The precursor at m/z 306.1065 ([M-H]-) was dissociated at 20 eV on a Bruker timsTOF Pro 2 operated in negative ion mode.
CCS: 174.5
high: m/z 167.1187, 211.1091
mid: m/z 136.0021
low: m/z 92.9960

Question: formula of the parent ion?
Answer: C12H15F3N3O3-
Question: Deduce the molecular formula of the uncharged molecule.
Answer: C12H16F3N3O3
Question: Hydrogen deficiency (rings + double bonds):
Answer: 5
Question: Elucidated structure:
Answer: CC1COCCN1CCNC(=O)c1conc1C(F)(F)F
